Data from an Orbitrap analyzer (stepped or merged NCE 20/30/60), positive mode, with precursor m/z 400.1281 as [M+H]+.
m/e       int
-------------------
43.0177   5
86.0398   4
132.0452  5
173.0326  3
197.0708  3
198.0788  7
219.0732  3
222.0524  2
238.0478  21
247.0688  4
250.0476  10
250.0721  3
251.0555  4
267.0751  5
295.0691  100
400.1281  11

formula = C18H17F4N3O3
groups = amide; alcohol; primary amine; benzene ring; pyridine; pyrrolidine; trifluoromethyl
smiles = NCc1cc(Oc2cccc(C(=O)N3CC(O)C(F)C3)c2)nc(C(F)(F)F)c1
